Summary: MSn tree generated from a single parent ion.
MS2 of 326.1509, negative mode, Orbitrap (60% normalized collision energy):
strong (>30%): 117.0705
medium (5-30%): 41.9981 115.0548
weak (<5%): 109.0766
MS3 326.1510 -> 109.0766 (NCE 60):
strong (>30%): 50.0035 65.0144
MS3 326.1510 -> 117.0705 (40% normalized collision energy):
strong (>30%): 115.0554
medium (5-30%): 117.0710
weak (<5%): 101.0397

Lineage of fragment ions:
C18H20N3O3- -(C12H11NO3)-> C6H9N2-
C18H20N3O3- -(C9H11N3O3)-> C9H9-
1. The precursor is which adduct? [M-H]-
2. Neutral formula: C18H21N3O3
3. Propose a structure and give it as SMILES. CC(C)n1ccc(C(=O)N2CC(C(=O)O)C(c3ccccc3)C2)n1
